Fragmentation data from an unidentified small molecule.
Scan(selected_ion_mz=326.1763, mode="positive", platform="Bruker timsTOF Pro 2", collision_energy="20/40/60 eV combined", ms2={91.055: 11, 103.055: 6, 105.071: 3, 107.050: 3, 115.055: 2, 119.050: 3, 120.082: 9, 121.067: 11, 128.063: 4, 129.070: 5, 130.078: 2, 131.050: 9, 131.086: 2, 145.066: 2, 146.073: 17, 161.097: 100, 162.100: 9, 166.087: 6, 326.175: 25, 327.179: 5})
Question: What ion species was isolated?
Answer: [M+H]+
Question: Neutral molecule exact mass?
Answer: 325.1678
Question: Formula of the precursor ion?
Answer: C20H24NO3+
Question: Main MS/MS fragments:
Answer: 161.097 C11H13O+; 146.073 C10H10O+; 91.055 C7H7+
Question: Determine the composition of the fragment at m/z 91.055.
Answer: C7H7+
Question: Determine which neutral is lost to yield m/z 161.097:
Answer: C9H11NO2
Question: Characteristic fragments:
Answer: 121.067 = methoxybenzyl; 120.082 = phenylalanine immonium; 91.055 = benzyl/tropylium
Question: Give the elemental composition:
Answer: C20H23NO3
Question: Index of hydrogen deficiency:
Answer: 10
Question: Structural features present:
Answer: carboxylic acid, methoxy, secondary amine, benzene ring
Question: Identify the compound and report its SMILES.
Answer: COc1ccc2c(c1)CC(NC(Cc1ccccc1)C(=O)O)CC2
